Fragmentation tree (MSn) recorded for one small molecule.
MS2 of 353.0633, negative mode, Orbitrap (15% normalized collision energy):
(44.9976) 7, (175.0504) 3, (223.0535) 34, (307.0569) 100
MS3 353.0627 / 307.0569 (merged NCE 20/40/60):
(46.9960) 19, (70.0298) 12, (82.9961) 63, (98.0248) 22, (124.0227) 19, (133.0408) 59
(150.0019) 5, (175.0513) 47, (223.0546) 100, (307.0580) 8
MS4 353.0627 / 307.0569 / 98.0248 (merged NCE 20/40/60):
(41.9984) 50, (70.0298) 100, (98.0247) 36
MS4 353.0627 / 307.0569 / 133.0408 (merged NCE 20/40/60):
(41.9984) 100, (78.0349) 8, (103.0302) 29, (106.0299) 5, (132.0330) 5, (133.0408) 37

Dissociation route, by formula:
C15H17N2O4S2-, minus CH2O2 gives C14H15N2O2S2-, minus C10H11NS2 gives C4H4NO2-
C15H17N2O4S2-, minus CH2O2 gives C14H15N2O2S2-, minus C7H10OS2 gives C7H5N2O-
Precursor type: [M+HCOO]-
Neutral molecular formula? C14H16N2O2S2
What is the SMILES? CSc1ncccc1C(=O)NCC(C)(O)c1cccs1
